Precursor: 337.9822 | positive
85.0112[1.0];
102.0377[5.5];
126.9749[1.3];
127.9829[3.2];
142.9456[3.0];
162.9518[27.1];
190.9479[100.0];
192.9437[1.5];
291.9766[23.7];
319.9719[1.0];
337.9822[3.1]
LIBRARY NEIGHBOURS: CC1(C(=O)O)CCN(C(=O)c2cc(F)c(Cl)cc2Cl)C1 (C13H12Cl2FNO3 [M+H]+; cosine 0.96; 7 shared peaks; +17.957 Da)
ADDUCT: [M+H]+
FORMULA: C12H10Cl2FNO3S
FRAGMENTS: 291.9766 C11H9Cl2FNOS+; 162.9518 C6H2Cl2F+; 102.0377 C4H8NS+
NAME: 3-(2,4-dichloro-5-fluorobenzamido)thiolane-3-carboxylic acid
SMILES: O=C(NC1(C(=O)O)CCSC1)c1cc(F)c(Cl)cc1Cl
INSTRUMENT: Bruker timsTOF Pro 2
COLLISION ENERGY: stepped 20/40/60 eV
CCS: 165.2
